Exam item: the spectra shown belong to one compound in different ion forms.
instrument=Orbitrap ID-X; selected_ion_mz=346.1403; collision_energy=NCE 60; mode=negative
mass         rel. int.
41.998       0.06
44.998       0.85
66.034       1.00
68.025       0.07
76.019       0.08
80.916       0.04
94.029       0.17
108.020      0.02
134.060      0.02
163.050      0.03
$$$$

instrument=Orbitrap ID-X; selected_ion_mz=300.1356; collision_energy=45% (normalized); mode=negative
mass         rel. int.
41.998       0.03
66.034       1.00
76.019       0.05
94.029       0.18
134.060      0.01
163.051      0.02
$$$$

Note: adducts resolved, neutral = 301.1421 from 346.1403 as [M+HCOO]-; 301.1429 from 300.1356 as [M-H]-.
Which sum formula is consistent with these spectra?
C16H19N3O3
Assign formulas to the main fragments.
from the [M-H]- precursor, 94.029 C5H4NO-; 76.019 C5H2N-; 66.034 C4H4N-; 41.998 CNO-
2D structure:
c1cc(C(=O)NCCn2cccc2)cnc1OC1CCOC1
